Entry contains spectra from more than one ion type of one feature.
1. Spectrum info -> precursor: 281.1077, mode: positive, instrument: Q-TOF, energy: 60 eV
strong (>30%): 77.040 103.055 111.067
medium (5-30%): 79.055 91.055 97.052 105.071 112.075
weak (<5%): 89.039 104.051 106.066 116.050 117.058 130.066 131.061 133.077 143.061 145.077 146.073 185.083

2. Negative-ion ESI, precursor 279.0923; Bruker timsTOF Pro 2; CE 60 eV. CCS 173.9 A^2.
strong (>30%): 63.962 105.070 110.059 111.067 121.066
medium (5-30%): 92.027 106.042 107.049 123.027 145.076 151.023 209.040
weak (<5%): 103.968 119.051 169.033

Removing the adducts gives 280.1004 from 281.1077 as [M+H]+, 280.0996 from 279.0923 as [M-H]-.
1. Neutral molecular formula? C12H16N4O2S
2. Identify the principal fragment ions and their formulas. from the [M-H]- precursor, 151.023 C8H7OS-; 123.027 C7H7S-; 111.067 C4H7N4-; 105.070 C8H9-; 63.962 O2S-
3. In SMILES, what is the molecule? O=S(=O)(Nc1nc(CC)n[nH]1)c1cc(C)ccc1C
